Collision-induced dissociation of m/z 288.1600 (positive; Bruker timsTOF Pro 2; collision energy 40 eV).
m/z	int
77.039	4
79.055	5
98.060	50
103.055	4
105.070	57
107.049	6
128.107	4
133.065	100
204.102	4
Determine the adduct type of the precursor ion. [M+H]+
What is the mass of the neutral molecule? 287.1521
Possible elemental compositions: C9H23ClFN5O2 (+1.0 ppm), C8H23FN5O3P (+1.6 ppm), C17H21NO3 (+2.0 ppm), C12H22ClN5O (+5.0 ppm); 16 CHNOPSFCl formulas within 10 ppm
What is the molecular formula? C17H21NO3
Do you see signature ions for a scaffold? 77.039 = phenyl
Note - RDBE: 8
Enter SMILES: O=C(C1CCc2ccccc2O1)N1CCOCC12CCC2
